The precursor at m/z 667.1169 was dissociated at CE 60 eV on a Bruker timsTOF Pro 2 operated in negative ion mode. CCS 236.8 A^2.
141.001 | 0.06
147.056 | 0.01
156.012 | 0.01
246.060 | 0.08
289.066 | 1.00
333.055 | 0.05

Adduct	[2M-H]-
Neutral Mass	334.0623
Formula	C15H14N2O5S
Precursor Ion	C30H27N4O10S2-
Fragments	333.055 C15H13N2O5S-; 246.060 C13H12NO2S-; 141.001 C6H5O2S-
Smiles	NC(=O)c1cccc(CNS(=O)(=O)c2ccc(C(=O)O)cc2)c1
